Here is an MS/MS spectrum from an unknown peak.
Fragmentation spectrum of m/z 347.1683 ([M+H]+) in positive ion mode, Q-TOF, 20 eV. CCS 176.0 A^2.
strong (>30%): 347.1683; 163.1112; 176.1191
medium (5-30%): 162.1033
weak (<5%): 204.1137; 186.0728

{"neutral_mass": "346.1605", "precursor_ion": "C18H21F2N4O+", "formula": "C18H20F2N4O", "rdbe": "10", "groups": "amide; tertiary amine; benzene ring; pyrimidine; aryl fluoride", "smiles": "CCc1ncc2c(n1)CN(CC(=O)NCc1cc(F)cc(F)c1)CC2"}
